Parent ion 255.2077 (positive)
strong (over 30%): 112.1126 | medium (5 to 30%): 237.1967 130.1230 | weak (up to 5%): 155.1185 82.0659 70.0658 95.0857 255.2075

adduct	[M+H]+
formula	C14H26N2O2
precursor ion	C14H27N2O2+
fragments	237.1967 C14H25N2O+; 155.1185 C8H15N2O+; 130.1230 C7H16NO+; 112.1126 C7H14N+; 82.0659 C5H8N+
smiles	CC(C)(O)CN(C(=O)NC1CCC1(C)C)C1CC1
name	3-cyclopropyl-1-(2,2-dimethylcyclobutyl)-3-(2-hydroxy-2-methylpropyl)urea
instrument	Bruker timsTOF Pro 2
collision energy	20/40/60 eV combined
